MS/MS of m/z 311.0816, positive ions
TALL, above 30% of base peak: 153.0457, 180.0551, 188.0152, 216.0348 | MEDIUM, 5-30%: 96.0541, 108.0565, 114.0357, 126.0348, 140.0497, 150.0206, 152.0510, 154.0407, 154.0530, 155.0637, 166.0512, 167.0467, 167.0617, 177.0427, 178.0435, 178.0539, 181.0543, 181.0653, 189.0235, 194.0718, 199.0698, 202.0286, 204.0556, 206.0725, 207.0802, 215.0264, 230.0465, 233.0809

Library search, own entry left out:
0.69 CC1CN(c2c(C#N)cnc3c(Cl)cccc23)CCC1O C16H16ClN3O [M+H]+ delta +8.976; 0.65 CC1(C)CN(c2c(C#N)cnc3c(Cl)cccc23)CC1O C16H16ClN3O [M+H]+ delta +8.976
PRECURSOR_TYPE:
[M+H]+
Formula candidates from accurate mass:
C10H19N2O5PS (-2.9 ppm), C15H11ClN6 (+3.1 ppm), C16H16ClFO3 (-9.3 ppm); 65 CHNOPSFCl formulas within 10 ppm
Formula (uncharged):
C15H11ClN6
Exercise: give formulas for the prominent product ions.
216.0348 C11H7ClN3+; 215.0264 C11H6ClN3+; 188.0152 C10H5ClN2+; 180.0551 C11H6N3+; 154.0530 C10H6N2+
Propose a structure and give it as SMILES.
N#Cc1cnc2c(Cl)cccc2c1N1CCn2ncnc2C1
Instrument:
Bruker timsTOF Pro 2
Energy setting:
60 eV
CCS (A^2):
242.2
